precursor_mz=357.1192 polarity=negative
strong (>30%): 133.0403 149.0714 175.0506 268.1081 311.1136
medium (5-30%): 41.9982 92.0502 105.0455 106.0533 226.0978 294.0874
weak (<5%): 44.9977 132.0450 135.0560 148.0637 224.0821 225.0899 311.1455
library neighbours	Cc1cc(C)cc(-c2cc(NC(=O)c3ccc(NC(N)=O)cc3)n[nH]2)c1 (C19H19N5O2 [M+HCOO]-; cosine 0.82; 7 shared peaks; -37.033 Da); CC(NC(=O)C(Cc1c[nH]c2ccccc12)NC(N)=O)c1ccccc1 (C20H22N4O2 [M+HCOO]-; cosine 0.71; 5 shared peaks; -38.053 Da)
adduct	[M+HCOO]-
candidate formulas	C15H20O7 (+0.3 ppm), C16H19ClF2N2 (+1.6 ppm), C13H20ClF3N2O (-2.0 ppm), C16H16N4O3 (-4.0 ppm); 23 CHNOPSFCl formulas within 5 ppm
formula	C16H16N4O3
fragments	311.1136 C16H15N4O3-, 268.1081 C15H14N3O2-, 175.0506 C9H7N2O2-
groups	amide, urea, benzene ring
smiles	O=C(Nc1ccc(NC(C)=O)cc1)c1ccc(NC(N)=O)cc1
instrument	Orbitrap ID-X, MSn scans merged into one pseudo-MS2
collision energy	NCE 15/20/40/60 merged
